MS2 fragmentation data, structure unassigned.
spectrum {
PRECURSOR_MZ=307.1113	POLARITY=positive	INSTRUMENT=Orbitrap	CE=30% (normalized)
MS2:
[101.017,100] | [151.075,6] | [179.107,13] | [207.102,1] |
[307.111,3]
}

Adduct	[M+H]+
Formula	C15H18N2O3S
Smiles	CCOc1ccc(CC(=O)Nc2nccs2)cc1OCC
